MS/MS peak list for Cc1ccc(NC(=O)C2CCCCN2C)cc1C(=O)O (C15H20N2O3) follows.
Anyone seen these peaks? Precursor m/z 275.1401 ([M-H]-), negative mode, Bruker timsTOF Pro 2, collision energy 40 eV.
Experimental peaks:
M/Z: 141.1041; 231.1471; 106.0674
INTENSITY: 100; 27; 8
